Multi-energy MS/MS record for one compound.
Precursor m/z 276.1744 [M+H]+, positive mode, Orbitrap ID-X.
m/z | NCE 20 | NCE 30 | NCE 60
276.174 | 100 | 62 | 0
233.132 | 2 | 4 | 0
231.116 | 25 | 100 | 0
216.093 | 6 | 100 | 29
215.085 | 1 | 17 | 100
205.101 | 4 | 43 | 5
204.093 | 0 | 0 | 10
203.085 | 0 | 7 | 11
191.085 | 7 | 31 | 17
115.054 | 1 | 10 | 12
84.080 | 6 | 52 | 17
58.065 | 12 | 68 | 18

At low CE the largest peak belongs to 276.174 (C20H22N+); by high CE, 215.085 (C17H11+) is largest.
1. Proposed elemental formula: C20H21N
2. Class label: Dibenzocycloheptenes
3. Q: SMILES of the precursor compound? CN(C)CCC=C1c2ccccc2C=Cc2ccccc21
4. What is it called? cyclobenzaprine
